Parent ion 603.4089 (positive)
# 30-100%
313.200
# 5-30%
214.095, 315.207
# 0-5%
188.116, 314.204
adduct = [2M+Na]+
formula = C16H26N4O
fragments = 313.200 C16H26N4NaO+; 214.095 C10H13N3NaO+
smiles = C=CCC(CC)NC(=O)NCc1ccn(C2CCCC2)n1
name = 1-[(1-cyclopentyl-1H-pyrazol-3-yl)methyl]-3-(hex-5-en-3-yl)urea
instrument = Bruker timsTOF Pro 2
collision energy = 60 eV
ccs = 243.6
